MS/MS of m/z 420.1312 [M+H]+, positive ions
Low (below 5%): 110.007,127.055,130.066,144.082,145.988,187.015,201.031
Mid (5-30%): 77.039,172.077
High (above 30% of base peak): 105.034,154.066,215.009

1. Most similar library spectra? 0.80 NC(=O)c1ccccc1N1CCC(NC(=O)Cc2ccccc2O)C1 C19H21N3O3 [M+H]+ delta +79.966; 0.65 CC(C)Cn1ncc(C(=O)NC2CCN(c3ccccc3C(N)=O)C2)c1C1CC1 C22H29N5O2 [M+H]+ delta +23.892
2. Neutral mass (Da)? 419.1228
3. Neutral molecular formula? C19H19F2N5O2S
4. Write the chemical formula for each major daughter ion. 215.009 C8H5F2N2OS+, 187.015 C7H5F2N2S+
5. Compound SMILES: FC(F)c1nn(C)c2sc(C(=O)NC3CCN(c4ccccc4C(N)=O)C3)cc12
6. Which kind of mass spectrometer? Bruker timsTOF Pro 2
7. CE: 60 eV
8. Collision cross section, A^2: 202.0
